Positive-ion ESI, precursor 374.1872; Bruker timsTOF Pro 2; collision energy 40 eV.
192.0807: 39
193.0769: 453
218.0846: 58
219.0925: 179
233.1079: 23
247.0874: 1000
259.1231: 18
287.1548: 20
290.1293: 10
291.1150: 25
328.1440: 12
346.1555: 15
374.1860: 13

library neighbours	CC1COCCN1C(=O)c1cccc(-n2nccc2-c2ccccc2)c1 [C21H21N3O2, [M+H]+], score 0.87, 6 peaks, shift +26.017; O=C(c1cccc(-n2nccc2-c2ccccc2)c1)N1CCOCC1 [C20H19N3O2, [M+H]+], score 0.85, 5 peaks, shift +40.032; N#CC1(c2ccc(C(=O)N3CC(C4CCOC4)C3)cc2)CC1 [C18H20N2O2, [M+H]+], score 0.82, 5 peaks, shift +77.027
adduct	[M+H]+
formula	C23H23N3O2
groups	amide; benzene ring; morpholine; pyrazole
smiles	O=C(c1cccc(-n2nccc2-c2ccccc2)c1)N1CCOC2(CCC2)C1
name	8-[3-(5-phenyl-1H-pyrazol-1-yl)benzoyl]-5-oxa-8-azaspiro[3.5]nonane
